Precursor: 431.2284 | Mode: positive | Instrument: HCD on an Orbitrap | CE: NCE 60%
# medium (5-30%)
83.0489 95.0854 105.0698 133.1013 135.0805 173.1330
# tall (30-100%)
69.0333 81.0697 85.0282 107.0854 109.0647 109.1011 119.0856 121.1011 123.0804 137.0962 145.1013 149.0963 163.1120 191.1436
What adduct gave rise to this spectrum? [M+H]+
Possible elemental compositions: C21H34O9 (+2.0 ppm), C19H36F2O6S (+2.5 ppm), C15H30N10O3S (-2.7 ppm), C15H35FN6O3S2 (+3.5 ppm); 54 CHNOPSFCl formulas within 5 ppm
Formula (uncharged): C21H34O9
Key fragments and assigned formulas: 163.1120 C11H15O+; 137.0962 C9H13O+; 109.1011 C8H13+
Class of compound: Prenol lipids / Terpene glycosides
NP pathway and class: Terpenoids; Sesquiterpenoids
Structure, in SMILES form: CC1=C2CC(O)(C(C)(C)O)C(OC3OC(CO)C(O)C(O)C3O)CC(C)C2CC1=O
